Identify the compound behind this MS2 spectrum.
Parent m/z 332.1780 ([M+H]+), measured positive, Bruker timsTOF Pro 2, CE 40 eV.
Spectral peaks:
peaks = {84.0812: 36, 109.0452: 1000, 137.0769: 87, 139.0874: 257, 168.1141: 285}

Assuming [M+H]+, subtracting the adduct gives 332.1780 - 1.0073 = 331.1707 Da for the neutral.
Taking C18H22FN3O2 from the 36 candidates at 10 ppm (+3.4 ppm error, RDBE 9).
Reading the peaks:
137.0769 C9H10F+, loss of C9H13N3O2
109.0452 C7H6F+, loss of C11H17N3O2; fluorobenzyl
84.0812 C5H10N+, loss of C13H13FN2O2; tetrahydropyridinium (piperidine type)
Substructure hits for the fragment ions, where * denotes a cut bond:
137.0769 *C(C)Cc1cccc(F)c1
109.0452 *Cc1cccc(F)c1
84.0812 *C1CCCN(*)C1
Annotation: Cc1noc(C2CCCN(C(=O)C(C)Cc3cccc(F)c3)C2)n1, C18H22FN3O2
